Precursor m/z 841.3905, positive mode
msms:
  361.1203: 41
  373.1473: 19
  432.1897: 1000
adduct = [2M+Na]+
formula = C23H27N3O4
fragments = 432.1897 C23H27N3NaO4+
rdbe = 12
instrument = Bruker timsTOF Pro 2
collision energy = stepped 20/40/60 eV
ccs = 286.6
